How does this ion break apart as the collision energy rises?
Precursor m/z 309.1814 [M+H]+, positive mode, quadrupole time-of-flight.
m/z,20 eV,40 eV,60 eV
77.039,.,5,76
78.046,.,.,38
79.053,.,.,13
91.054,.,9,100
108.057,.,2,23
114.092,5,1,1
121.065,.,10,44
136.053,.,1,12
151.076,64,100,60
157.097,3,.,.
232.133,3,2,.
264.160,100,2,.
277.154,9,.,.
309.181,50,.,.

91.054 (C7H7+) becomes the base peak at high energy, while 264.160 (C15H22NO3+) holds that role at low energy.
Formula: C16H24N2O4
Smiles: N1(Cc2cc(OC)cc(OC)c2)CCCC1(COC)C(N)=O
